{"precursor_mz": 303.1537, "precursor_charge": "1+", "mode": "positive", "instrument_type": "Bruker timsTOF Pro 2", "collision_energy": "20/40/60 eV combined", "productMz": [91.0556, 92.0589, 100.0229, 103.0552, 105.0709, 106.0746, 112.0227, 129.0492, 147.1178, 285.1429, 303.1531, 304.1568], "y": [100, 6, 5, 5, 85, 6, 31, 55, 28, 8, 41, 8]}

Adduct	[M+H]+
Neutral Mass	302.1453
Formula	C17H22N2OS
Precursor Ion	C17H23N2OS+
Fragments	285.1429 C17H21N2S+, 147.1178 C11H15+, 129.0492 C5H9N2S+, 112.0227 C5H6NS+, 103.0552 C8H7+, 100.0229 C4H6NS+, 91.0556 C7H7+
Diagnostic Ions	91.0556 = benzyl/tropylium
Smiles	CCC(C)C(C(=O)NCCc1cscn1)c1ccccc1
Name	3-methyl-2-phenyl-N-[2-(1,3-thiazol-4-yl)ethyl]pentanamide
